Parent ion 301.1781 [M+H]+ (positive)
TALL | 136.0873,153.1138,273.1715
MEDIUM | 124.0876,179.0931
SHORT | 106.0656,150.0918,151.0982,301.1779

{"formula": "C15H20N6O", "fragments": "273.1715 C15H21N4O+; 153.1138 C7H13N4+; 136.0873 C7H10N3+", "neutral_losses": "N2 (nitrogen) to 273.1715", "smiles": "C#CCCC1(CCC(=O)NCc2nnc3n2CCCC3)N=N1", "name": "3-[3-(but-3-yn-1-yl)-3H-diazirin-3-yl]-N-({5H,6H,7H,8H-[1,2,4]triazolo[4,3-a]pyridin-3-yl}methyl)propanamide", "instrument": "Bruker timsTOF Pro 2", "collision_energy": "20 eV", "ccs": "167.9"}
